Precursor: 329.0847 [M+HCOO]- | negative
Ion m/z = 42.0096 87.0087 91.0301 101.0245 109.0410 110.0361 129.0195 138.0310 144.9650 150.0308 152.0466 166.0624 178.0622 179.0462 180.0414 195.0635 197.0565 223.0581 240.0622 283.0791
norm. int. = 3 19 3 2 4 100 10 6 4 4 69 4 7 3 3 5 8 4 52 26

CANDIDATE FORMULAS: C9H12N6O5 (-1.5 ppm), C11H19Cl2FN2O (+2.3 ppm), C12H16F4OS (+2.5 ppm), C10H16N6S2 (-4.5 ppm); 17 CHNOPSFCl formulas within 5 ppm
FORMULA: C9H12N6O5
PRECURSOR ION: C10H13N6O7-
FRAGMENTS: 283.0791 C9H11N6O5-, 240.0622 C9H10N3O5-, 197.0565 C8H9N2O4-, 178.0622 C8H8N3O2-, 152.0466 C6H6N3O2-, 129.0195 C5H5O4-, 110.0361 C4H4N3O-, 87.0087 C3H3O3-
CLASS: Organic oxygen compounds > Organooxygen compounds > Carbohydrates and carbohydrate conjugates
SMILES: [N-]=[N+]=NC1(CO)OC(n2ccc(N)nc2=O)C(O)C1O
NAME: 4'-Azidocytidine
INSTRUMENT: Orbitrap ID-X
COLLISION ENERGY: NCE 15%
